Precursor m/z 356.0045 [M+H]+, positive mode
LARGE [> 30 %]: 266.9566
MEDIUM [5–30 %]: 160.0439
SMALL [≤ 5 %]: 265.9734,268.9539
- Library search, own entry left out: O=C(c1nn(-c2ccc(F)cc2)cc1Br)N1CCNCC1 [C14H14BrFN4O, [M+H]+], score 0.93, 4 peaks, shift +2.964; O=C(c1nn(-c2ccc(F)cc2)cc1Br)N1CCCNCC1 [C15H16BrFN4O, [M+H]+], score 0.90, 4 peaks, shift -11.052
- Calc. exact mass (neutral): 354.9968
- Composition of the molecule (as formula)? C13H11BrFN3O3
- Annotate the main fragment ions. 266.9566 C10H5BrFN2O+; 160.0439 C9H5FN2+
- What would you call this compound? 3-{[4-bromo-1-(4-fluorophenyl)-1H-pyrazol-3-yl]formamido}propanoic acid
- Canonical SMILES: O=C(O)CCNC(=O)c1nn(-c2ccc(F)cc2)cc1Br
- Instrument: Bruker timsTOF Pro 2
- CE: 40 eV
- Collision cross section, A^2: 169.9
